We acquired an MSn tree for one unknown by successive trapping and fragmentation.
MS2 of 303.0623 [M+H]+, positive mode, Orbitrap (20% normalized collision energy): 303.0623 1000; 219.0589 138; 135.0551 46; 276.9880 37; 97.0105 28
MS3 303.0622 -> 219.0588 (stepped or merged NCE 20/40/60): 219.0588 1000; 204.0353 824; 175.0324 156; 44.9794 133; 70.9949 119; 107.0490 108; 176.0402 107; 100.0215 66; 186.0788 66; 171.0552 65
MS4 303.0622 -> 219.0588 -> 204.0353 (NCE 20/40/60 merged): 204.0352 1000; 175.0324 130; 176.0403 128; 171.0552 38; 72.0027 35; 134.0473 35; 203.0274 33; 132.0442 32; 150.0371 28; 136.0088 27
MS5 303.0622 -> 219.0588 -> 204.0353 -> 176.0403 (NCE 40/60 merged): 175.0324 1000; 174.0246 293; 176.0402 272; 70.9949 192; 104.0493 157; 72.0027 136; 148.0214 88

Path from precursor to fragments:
C15H15N2OS2+ -(C4H4S)-> C11H11N2OS+ -(CH3)-> C10H8N2OS+ -(CO)-> C9H8N2S+
- Formula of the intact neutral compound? C15H14N2OS2
- Putative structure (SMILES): COc1ccccc1Nc1nc(Cc2ccsc2)cs1
